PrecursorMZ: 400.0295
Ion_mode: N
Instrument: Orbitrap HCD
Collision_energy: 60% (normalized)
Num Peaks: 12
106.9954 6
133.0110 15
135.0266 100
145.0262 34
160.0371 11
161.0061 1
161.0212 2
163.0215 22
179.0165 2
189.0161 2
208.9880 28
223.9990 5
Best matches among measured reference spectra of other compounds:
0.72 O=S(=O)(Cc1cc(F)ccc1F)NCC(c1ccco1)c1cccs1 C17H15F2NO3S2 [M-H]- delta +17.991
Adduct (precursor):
[M-H]-
Formula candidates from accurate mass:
C11H13F6NO6S (0.0 ppm), C17H14F3NO3S2 (+0.1 ppm), C13H15Cl2F2N3O5 (+2.7 ppm), C17H9ClF5N3O (+3.4 ppm); 109 CHNOPSFCl formulas within 5 ppm
Determine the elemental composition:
C17H14F3NO3S2
What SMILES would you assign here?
O=S(=O)(NCC(c1ccsc1)c1ccco1)c1cccc(C(F)(F)F)c1
